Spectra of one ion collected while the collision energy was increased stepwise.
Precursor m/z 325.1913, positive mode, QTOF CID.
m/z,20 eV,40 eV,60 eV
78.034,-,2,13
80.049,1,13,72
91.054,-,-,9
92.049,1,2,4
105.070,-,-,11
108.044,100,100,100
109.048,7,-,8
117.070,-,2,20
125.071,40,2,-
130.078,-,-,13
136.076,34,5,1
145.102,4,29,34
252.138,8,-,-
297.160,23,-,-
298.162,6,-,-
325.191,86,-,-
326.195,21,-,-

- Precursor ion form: [M+H]+
- Annotated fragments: 297.160 C18H21N2O2+, 145.102 C11H13+, 136.076 C8H10NO+, 130.078 C10H10+, 125.071 C6H9N2O+, 117.070 C9H9+, 108.044 C6H6NO+, 105.070 C8H9+
- What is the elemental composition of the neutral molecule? C20H24N2O2
- SMILES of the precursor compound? CCOc1ncccc1CNC(=O)Cc1ccc2c(c1)CCCC2
